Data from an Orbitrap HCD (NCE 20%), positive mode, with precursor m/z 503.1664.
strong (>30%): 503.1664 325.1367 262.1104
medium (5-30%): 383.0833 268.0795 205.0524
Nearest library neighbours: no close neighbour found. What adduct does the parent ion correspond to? [M+H]+. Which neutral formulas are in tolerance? C28H27ClN4OS (-0.6 ppm), C21H18F4N10O (-2.0 ppm), C15H31N6O9PS (-3.9 ppm); 221 CHNOPSFCl formulas within 5 ppm. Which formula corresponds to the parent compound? C28H27ClN4OS. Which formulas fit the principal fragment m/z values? 325.1367 C19H21N2OS+, 268.0795 C16H14NOS+, 262.1104 C14H17ClN3+, 205.0524 C11H10ClN2+. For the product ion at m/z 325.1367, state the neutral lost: C9H7ClN2. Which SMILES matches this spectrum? Cc1ccc(NCCN(C)CCNc2ccnc3cc(Cl)ccc23)c2c(=O)c3ccccc3sc12.
